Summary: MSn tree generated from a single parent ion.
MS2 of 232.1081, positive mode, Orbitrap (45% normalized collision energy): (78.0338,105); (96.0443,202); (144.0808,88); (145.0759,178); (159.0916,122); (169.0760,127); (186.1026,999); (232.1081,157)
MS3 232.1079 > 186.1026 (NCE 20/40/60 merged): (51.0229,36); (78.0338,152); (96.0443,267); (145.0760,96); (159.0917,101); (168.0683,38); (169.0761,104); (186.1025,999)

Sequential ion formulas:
C12H14N3O2+ -(CH2O2)-> C11H12N3+
{"adduct": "[M+H]+", "formula": "C12H13N3O2", "smiles": "Cc1nn(-c2ccccn2)c(C)c1CC(=O)O"}
